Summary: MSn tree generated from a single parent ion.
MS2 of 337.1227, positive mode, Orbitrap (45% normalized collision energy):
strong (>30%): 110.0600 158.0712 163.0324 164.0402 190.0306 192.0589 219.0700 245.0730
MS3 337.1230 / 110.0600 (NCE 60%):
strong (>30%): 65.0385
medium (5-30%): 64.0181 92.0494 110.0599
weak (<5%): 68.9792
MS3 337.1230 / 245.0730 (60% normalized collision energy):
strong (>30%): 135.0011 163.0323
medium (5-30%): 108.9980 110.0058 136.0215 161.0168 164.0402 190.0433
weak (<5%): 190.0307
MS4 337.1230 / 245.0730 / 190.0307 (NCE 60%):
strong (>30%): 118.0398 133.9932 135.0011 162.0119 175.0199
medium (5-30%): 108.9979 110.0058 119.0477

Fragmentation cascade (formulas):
C17H17N6S+, minus C6H6N gives C11H11N5S+, minus C3H5N gives C8H6N4S+
1. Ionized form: [M+H]+
2. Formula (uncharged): C17H16N6S
3. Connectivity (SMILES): CCc1nc(Nc2cnn(Cc3ccccn3)c2)c2ccsc2n1
